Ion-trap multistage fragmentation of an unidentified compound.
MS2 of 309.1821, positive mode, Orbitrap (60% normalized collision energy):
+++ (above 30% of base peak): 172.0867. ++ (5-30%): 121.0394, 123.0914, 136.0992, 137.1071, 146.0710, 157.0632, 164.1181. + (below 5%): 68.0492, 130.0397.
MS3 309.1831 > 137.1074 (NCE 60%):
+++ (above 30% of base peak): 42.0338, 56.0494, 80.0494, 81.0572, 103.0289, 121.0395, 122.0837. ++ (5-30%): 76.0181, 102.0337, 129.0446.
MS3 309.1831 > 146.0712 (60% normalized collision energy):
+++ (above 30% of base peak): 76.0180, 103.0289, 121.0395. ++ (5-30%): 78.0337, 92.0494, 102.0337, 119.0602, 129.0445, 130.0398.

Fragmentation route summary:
C17H21N6+ -(C9H13N3)-> C8H8N3+
1. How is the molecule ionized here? [M+H]+
2. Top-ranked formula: C17H20N6
3. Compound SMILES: CCc1cc(N2CCN(c3cc(C#N)ccn3)CC2)nc(C)n1
